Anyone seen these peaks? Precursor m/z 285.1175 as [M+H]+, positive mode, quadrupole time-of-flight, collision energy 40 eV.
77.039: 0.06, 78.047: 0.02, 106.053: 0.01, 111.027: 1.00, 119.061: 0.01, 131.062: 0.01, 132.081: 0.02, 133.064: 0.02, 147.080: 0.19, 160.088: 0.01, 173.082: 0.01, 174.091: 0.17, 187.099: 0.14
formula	C15H16N4S
precursor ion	C15H17N4S+
fragments	187.099 C10H11N4+, 174.091 C9H10N4+, 111.027 C6H7S+, 77.039 C6H5+
diagnostic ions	77.039 = phenyl
smiles	Cc1nc(-c2cccc(NCc3ccc(C)s3)c2)n[nH]1
